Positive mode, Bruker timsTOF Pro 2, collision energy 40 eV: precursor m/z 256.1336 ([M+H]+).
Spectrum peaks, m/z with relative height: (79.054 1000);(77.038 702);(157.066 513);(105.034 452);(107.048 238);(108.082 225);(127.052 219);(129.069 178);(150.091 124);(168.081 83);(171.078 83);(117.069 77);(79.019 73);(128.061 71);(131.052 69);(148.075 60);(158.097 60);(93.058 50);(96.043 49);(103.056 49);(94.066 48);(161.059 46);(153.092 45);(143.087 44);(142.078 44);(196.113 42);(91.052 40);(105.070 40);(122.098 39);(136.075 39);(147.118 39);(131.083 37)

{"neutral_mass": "255.1259", "fragments": "157.066 C11H9O+; 150.091 C9H12NO+; 129.069 C10H9+; 108.082 C7H10N+; 107.048 C7H7O+; 105.034 C7H5O+; 79.054 C6H7+; 77.038 C6H5+", "formula": "C16H17NO2", "groups": "amide; benzene ring; furan", "smiles": "O=C(CCc1ccc(-c2ccccc2)o1)NC1CC1"}
